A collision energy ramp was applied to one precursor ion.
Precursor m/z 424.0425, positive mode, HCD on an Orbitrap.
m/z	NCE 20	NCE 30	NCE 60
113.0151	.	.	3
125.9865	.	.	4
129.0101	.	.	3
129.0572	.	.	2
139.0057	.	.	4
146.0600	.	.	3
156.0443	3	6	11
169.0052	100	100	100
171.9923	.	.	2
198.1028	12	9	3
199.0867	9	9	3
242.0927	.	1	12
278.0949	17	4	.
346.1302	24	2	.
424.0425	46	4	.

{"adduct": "[M+H]+", "fragments": "278.0949 C15H17ClNO2+; 169.0052 C8H6ClO2+", "formula": "C18H19BrClN3O2", "smiles": "COc1ccc(Cl)cc1C(=O)N1C2CCC1CC(n1cc(Br)cn1)C2"}
